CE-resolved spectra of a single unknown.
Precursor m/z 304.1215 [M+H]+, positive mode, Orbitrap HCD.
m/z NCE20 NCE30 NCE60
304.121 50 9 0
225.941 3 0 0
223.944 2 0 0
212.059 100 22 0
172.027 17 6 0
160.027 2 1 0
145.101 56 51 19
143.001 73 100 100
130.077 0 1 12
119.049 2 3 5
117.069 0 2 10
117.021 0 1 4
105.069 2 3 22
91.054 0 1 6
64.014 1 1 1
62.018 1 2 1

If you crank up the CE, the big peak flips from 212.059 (C9H11ClN3O+) to 143.001 (C5H4ClN2O+).
1. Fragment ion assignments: 212.059 C9H11ClN3O+, 172.027 C6H7ClN3O+, 145.101 C11H13+, 143.001 C5H4ClN2O+, 130.077 C10H10+, 117.069 C9H9+, 105.069 C8H9+
2. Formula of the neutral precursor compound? C16H18ClN3O
3. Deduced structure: Cc1ccccc1C1CCCN1C(=O)c1c(Cl)cnn1C
4. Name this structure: 4-CHLORO-1-METHYL-5-[2-(2-METHYLPHENYL)PYRROLIDINE-1-CARBONYL]-1H-PYRAZOLE
